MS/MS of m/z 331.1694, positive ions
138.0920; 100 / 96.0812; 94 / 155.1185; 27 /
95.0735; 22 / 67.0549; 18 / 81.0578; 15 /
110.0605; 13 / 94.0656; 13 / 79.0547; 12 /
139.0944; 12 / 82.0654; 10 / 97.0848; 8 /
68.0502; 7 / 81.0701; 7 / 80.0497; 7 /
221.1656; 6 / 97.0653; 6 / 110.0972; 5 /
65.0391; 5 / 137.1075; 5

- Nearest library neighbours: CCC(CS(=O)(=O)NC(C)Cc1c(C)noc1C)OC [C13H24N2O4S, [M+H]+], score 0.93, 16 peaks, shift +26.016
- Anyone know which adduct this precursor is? [M+H]+
- Assigned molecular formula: C15H26N2O4S
- Rings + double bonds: 4
- Compound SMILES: CCOC1(CS(=O)(=O)NC(C)Cc2c(C)noc2C)CCC1
- MS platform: Bruker timsTOF Pro 2
- Energy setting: 40 eV
- CCS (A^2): 173.3
